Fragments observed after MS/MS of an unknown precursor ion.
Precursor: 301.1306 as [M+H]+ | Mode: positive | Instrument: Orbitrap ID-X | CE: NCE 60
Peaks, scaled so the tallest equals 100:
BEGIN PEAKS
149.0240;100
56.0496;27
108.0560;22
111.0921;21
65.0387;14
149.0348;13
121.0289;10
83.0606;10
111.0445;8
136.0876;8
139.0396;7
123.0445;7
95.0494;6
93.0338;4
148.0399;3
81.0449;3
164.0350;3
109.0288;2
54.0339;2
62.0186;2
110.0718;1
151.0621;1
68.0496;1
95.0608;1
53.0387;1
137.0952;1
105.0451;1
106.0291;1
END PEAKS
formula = C15H16N4O3
smiles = CCn1cc(C=NNC(=O)c2ccc3c(c2)OCO3)c(C)n1
